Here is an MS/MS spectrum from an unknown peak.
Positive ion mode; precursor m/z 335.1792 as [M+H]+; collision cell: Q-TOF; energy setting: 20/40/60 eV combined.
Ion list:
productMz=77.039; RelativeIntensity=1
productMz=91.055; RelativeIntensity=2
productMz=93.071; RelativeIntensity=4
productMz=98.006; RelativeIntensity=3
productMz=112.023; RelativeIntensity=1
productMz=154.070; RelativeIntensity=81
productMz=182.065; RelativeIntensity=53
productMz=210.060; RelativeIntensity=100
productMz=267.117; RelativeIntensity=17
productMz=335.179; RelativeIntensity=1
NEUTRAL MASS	334.1715
PRECURSOR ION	C18H27N2O2S+
FRAGMENTS	267.117 C13H19N2O2S+; 210.060 C10H12NO2S+; 182.065 C9H12NOS+; 154.070 C8H12NS+; 93.071 C7H9+
FORMULA	C18H26N2O2S
RDBE	7
GROUPS	amide, thiazole
SMILES	CC(C1CC1)N(C(=O)Cn1c2c(sc1=O)CCCCC2)C1CC1
